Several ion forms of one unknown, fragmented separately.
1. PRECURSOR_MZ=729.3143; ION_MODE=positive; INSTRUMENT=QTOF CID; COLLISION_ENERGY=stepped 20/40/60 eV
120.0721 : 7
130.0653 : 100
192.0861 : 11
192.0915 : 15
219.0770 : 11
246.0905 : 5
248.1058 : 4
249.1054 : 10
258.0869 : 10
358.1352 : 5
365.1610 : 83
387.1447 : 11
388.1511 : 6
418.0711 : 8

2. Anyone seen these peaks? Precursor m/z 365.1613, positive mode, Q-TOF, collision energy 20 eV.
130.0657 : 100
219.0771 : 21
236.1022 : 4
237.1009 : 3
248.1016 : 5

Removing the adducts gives 364.1535 from 729.3143 as [2M+H]+; 364.1540 from 365.1613 as [M+H]+.
- From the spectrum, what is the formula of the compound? C20H20N4O3
- Peak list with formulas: from the [M+H]+ precursor, 248.1016 C12H14N3O3+, 236.1022 C11H14N3O3+, 219.0771 C11H11N2O3+, 130.0657 C9H8N+
- Structure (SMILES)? c1c(NC(C)=O)cc(NC(C)=O)cc1C(=O)NCc1cc2ccccc2[nH]1
